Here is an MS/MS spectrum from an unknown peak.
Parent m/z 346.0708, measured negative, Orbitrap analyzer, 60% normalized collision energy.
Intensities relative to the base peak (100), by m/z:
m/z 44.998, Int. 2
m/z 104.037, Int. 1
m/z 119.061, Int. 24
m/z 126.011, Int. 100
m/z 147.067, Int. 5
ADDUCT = [M+HCOO]-
FORMULA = C14H12ClN5O
SMILES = Cn1nnc2cc(NC(=O)Nc3ccc(Cl)cc3)ccc21
